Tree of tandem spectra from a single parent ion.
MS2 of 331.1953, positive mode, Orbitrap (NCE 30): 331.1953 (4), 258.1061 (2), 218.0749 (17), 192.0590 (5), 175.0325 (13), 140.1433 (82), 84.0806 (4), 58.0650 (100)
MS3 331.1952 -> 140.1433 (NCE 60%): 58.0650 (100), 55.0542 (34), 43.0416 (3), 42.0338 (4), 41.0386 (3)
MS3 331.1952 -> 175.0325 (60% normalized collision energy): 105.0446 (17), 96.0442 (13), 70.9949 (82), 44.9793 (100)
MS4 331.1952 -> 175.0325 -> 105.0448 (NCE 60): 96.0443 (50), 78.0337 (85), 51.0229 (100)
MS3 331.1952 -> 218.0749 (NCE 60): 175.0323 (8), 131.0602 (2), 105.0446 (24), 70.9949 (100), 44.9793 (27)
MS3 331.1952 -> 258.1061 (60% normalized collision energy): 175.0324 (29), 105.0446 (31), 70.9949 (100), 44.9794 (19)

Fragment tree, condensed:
C18H27N4S+ -(C9H9N3S)-> C9H18N+
C18H27N4S+ -(C9H20N2)-> C9H7N2S+
C18H27N4S+ -(C7H15N)-> C11H12N3S+
C18H27N4S+ -(C4H11N)-> C14H16N3S+
ADDUCT	[M+H]+
FORMULA	C18H26N4S
SMILES	CC1(C)CC(NCc2csc(-c3ccccn3)n2)CC(C)(C)N1
